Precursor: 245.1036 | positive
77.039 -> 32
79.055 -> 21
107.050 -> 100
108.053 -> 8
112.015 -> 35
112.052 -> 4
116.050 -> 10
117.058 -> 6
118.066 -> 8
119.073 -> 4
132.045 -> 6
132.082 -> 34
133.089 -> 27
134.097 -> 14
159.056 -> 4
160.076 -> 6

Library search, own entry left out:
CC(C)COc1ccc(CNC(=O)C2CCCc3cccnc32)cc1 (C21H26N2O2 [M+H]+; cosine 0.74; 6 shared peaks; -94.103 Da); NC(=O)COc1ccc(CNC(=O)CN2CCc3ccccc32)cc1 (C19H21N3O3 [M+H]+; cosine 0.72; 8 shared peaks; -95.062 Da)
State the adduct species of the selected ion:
[M+H]+
Candidate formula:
C12H12N4O2
Product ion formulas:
134.097 C9H12N+, 133.089 C9H11N+, 132.082 C9H10N+, 118.066 C8H8N+, 117.058 C8H7N+, 116.050 C8H6N+, 112.015 C3H2N3O2+, 77.039 C6H5+
SMILES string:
Cc1cccc2c1CCN2C(=O)c1nc(=O)[nH][nH]1
Instrument:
Bruker timsTOF Pro 2
Energy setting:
40 eV
Collision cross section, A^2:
151.0
